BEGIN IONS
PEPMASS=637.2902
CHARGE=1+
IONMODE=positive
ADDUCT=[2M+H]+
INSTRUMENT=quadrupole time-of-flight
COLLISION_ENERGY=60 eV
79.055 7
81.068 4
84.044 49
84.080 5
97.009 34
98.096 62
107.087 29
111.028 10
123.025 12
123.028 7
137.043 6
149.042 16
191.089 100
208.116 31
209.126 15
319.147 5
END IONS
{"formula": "C17H22N2O2S", "groups": "amide, lactam, thiophene", "smiles": "O=C1CCC(C(=O)N2CCCCCC2C=Cc2cccs2)N1"}
